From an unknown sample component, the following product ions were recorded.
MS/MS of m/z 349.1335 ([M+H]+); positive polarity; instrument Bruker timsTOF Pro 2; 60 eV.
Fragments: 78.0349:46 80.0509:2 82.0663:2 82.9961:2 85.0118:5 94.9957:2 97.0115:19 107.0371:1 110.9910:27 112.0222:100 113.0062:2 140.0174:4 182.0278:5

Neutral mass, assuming [M+H]+: 349.1335 - 1.0073 = 348.1262 Da.
Elemental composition C16H20N4O3S (+1.8 ppm, RDBE 9), picked from 88 formulas within 10 ppm.
Key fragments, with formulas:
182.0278 C8H8NO2S+, loss of C8H13N3O
112.0222 C5H6NS+, loss of C11H15N3O3
110.9910 C5H3OS+, loss of C11H18N4O2
97.0115 C5H5S+, loss of C11H16N4O3
78.0349 C5H4N+, loss of C11H17N3O3S
Fragment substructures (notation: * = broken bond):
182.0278 *C(=O)c1ccc(CNC(C)=O)s1
112.0222 *NCc1ccc(*)s1
110.9910 *C(=O)c1ccc(*)s1
97.0115 *Cc1ccc(*)s1
Assigned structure CC(=O)NCc1ccc(C(=O)N2CCC(c3nc(C)no3)CC2)s1; molecular formula C16H20N4O3S.
